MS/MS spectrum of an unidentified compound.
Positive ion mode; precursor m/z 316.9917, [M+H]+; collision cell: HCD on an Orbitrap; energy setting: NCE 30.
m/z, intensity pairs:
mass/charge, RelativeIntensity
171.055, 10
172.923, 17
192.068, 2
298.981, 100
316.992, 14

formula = C14H9BrN2O2
smiles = O=C(Nc1cccc2cccnc12)c1ccc(Br)o1
